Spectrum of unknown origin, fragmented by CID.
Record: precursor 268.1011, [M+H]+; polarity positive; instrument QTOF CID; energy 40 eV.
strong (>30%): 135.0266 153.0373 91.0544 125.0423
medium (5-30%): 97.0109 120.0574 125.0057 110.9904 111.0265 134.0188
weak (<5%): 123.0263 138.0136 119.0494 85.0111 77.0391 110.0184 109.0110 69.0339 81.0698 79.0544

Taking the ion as [M+H]+, the neutral mass is 268.1011 - 1.0073 = 267.0938 Da.
The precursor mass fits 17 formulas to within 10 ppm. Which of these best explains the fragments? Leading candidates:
C13H17NO3S +3.4 ppm, 100%
C11H19F2NS2 +4.2 ppm, 20%
C11H14FN5S -5.9 ppm, 61%
C8H18ClN5OS +6.6 ppm, 25%
C7H18N5O2PS +7.3 ppm, 100%
Coverage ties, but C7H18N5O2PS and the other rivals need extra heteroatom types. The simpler C13H17NO3S is right (+3.4 ppm; RDBE 6).
Explained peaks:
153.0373 C8H9OS+, loss of C5H9NO2
135.0266 C8H7S+, loss of C5H11NO3
134.0188 C8H6S+, loss of C5H12NO3
125.0423 C7H9S+, loss of C6H9NO3
123.0263 C7H7S+, loss of C6H11NO3
111.0265 C6H7S+, loss of C7H11NO3
110.9904 C5H3OS+, loss of C8H15NO2
Putative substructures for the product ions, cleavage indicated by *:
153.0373 *C(=O)c1sccc1C(C)C
125.0423 *c1sccc1C(C)C
123.0263 *c1sccc1C(C)C
110.9904 *C(=O)c1sccc1*
The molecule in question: 1-[3-(propan-2-yl)thiophene-2-carbonyl]pyrrolidine-3-carboxylic acid (C13H17NO3S), SMILES CC(C)c1ccsc1C(=O)N1CCC(C(=O)O)C1.
